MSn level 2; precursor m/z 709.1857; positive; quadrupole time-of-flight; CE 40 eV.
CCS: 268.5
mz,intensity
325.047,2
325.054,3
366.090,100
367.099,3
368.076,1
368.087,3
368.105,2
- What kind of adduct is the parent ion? [2M+Na]+
- Neutral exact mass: 343.0991
- Elemental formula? C17H17N3O3S
